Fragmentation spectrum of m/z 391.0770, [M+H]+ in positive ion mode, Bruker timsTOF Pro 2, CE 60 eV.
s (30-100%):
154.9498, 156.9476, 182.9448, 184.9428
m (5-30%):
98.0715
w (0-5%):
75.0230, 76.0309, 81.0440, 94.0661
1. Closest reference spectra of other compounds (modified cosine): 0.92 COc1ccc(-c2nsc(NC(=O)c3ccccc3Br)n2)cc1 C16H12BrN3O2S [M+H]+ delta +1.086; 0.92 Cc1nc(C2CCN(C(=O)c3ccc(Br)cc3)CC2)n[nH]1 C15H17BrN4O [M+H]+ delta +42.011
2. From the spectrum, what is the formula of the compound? C17H19BrN4O2
3. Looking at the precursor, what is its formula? C17H20BrN4O2+
4. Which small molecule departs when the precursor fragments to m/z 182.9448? C10H16N4O
5. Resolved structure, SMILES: Cn1ccc(NC(=O)C2CCN(C(=O)c3ccc(Br)cc3)CC2)n1
